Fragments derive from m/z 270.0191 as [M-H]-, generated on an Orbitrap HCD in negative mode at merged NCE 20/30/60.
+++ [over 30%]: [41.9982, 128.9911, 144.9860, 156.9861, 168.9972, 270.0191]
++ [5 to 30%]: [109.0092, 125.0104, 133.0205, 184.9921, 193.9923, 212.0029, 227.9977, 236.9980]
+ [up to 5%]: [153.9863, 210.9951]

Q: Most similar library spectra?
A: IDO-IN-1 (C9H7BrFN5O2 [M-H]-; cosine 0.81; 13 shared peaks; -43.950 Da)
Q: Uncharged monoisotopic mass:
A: 271.0272
Q: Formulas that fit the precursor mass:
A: C7H11FNO7P (+2.4 ppm), C12H14ClNS2 (+2.8 ppm), C9H7ClFN5O2 (-3.2 ppm); 18 CHNOPSFCl formulas within 5 ppm
Q: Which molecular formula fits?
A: C9H7ClFN5O2
Q: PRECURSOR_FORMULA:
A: C9H6ClFN5O2-
Q: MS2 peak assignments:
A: 168.9972 C7H3ClFN2-, 128.9911 C6H3ClF-, 41.9982 CNO-
Q: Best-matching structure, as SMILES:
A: Nc1nonc1C(=Nc1ccc(F)c(Cl)c1)NO
